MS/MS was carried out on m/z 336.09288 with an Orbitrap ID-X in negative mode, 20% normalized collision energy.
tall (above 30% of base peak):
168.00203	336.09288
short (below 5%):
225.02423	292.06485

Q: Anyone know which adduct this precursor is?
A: [M-H]-
Q: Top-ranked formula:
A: C16H17ClFN3O2
Q: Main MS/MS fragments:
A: 168.00203 C8H4ClFN-
Q: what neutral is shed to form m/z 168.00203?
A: C8H12N2O2
Q: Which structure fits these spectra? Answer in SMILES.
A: CNC(=O)C1CCCCN1C(=O)c1[nH]c2ccc(F)cc2c1Cl
